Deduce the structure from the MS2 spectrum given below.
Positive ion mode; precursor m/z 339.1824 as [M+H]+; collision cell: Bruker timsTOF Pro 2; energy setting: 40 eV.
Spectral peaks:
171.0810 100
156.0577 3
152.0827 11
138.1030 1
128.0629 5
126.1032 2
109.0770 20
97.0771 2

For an [M+H]+ ion, the uncharged species has mass 339.1824 - 1.0073 = 338.1751 Da.
38 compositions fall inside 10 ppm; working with C19H22N4O2 (+2.5 ppm; RDBE 11).
Formulas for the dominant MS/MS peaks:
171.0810 C12H11O+, loss of C7H12N4O
152.0827 C7H10N3O+, loss of C12H13NO
128.0629 C10H8+, loss of C9H15N4O2
109.0770 C6H9N2+, loss of C13H14N2O2
Fragment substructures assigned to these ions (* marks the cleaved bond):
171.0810 *Cc1ccc2cc(OC)ccc2c1
152.0827 *C(=O)NCCc1ccnn1C
128.0629 *c1ccc2cc(*)ccc2c1
109.0770 *CCc1ccnn1C
Structure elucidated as COc1ccc2cc(CNC(=O)NCCc3ccnn3C)ccc2c1; its formula is C19H22N4O2.
